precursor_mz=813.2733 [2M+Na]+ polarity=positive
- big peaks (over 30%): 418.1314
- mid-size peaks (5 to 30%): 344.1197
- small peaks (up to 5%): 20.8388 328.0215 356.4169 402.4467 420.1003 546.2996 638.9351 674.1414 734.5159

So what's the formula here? C20H21N5O2S. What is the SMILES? CSc1cnn(-c2ccccc2)c1NC(=O)c1ccc(C(=O)N(C)C)nc1C. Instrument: Bruker timsTOF Pro 2. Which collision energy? 60 eV. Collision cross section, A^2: 273.0.
